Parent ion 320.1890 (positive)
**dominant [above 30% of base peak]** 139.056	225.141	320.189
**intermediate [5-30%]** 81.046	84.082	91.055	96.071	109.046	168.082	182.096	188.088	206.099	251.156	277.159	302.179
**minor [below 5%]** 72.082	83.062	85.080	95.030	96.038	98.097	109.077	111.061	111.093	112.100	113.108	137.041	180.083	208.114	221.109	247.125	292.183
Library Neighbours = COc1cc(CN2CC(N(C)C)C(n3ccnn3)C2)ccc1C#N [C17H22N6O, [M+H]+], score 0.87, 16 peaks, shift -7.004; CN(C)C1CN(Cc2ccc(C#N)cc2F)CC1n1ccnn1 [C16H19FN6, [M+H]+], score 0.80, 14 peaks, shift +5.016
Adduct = [M+H]+
Formula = C16H22FN5O
Fragments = 302.179 C16H21FN5+; 251.156 C14H20FN2O+; 225.141 C12H18FN2O+; 206.099 C12H13FNO+; 188.088 C12H11FN+; 168.082 C9H11FNO+; 139.056 C8H8FO+; 109.046 C7H6F+
Diagnostic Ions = 109.046 = fluorobenzyl
Smiles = CN(C)C1CN(Cc2cc(CO)ccc2F)CC1n1ccnn1
Instrument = Bruker timsTOF Pro 2
Collision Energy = 20/40/60 eV combined
Ccs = 174.5
